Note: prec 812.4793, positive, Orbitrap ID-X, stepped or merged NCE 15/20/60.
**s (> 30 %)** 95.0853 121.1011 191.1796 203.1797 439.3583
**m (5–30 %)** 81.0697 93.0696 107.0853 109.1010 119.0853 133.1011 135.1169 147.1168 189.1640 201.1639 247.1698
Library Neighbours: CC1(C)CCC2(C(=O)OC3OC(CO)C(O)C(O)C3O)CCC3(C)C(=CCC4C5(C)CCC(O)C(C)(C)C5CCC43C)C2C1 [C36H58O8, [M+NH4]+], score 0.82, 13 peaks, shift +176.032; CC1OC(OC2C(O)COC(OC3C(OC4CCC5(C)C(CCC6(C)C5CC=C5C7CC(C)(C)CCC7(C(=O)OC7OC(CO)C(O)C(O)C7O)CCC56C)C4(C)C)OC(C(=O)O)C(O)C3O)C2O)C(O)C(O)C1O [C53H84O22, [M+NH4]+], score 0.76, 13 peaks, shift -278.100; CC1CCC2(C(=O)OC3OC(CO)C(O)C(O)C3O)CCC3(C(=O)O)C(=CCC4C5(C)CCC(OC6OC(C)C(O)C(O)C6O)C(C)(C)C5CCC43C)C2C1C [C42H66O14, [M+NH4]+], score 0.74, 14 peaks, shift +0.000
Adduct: [M+NH4]+
Formula: C42H66O14
Fragments: 439.3583 C30H47O2+; 203.1797 C15H23+; 191.1796 C14H23+; 121.1011 C9H13+; 95.0853 C7H11+
Class: Prenol lipids / Terpene glycosides
Np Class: Terpenoids / Triterpenoids / Oleanane triterpenoids
Groups: carboxylic acid, ester, alcohol, glycoside
Smiles: CC1(C)CCC2(C(=O)OC3OC(CO)C(O)C(O)C3O)CCC3(C)C(=CCC4C5(C)CCC(OC6OC(C(=O)O)C(O)C(O)C6O)C(C)(C)C5CCC43C)C2C1
Name: Wedelin
